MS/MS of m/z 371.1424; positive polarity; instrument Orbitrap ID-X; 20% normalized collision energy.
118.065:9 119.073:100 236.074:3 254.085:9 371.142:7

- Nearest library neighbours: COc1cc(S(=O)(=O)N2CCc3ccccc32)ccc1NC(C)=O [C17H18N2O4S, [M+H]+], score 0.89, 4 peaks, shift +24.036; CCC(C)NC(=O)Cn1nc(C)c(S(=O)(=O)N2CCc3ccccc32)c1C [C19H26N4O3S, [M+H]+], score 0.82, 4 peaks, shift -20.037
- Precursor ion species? [M+H]+
- Formulas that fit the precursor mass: C20H22N2O3S (0.0 ppm), C13H19FN8O2S (+4.2 ppm), C25H19FO2 (-4.8 ppm); 54 CHNOPSFCl formulas within 5 ppm
- Give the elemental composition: C20H22N2O3S
- double_bond_equivalents: 11
- Groups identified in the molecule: amide, aniline nitrogen, sulfonamide, benzene ring
- Write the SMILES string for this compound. CC(=O)N1CCc2ccc(S(=O)(=O)N3CCc4ccccc43)cc2CC1
- Known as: 1-[7-(2,3-dihydro-1H-indole-1-sulfonyl)-2,3,4,5-tetrahydro-1H-3-benzazepin-3-yl]ethan-1-one
